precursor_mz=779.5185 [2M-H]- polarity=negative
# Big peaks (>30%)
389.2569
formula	C21H34N4O3
precursor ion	C42H67N8O6-
fragments	389.2569 C21H33N4O3-
rdbe	7
instrument	Bruker timsTOF Pro 2
collision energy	stepped 20/40/60 eV
ccs	287.1
